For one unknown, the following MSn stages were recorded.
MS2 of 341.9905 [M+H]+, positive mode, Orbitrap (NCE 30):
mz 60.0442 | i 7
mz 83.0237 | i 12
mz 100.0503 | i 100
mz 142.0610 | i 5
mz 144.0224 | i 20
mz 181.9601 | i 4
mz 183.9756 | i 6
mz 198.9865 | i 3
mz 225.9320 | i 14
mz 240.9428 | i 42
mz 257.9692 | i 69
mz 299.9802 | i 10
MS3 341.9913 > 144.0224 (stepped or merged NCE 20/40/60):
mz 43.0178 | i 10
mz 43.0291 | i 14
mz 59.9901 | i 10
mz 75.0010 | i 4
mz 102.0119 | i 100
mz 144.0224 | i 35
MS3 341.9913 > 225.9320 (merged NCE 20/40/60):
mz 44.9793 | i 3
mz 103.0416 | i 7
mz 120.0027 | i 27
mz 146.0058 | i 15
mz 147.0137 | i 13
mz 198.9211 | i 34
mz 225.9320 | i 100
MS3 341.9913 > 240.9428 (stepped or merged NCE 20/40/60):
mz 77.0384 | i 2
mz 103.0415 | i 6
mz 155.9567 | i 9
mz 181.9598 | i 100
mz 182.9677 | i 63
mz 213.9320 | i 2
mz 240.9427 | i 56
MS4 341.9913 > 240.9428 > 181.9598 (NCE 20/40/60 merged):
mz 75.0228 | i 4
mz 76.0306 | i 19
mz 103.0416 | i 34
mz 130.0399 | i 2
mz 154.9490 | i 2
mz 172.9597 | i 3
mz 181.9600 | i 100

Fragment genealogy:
C12H13BrN3O2S+ -(C8H7BrO)-> C4H6N3OS+
C12H13BrN3O2S+ -(C4H8N2O2)-> C8H5BrNS+
C12H13BrN3O2S+ -(C4H7NO2)-> C8H6BrN2S+ -(CHNS)-> C7H5BrN+
formula	C12H12BrN3O2S
smiles	CC(=O)NC1=NN(C(C)=O)C(c2ccc(Br)cc2)S1
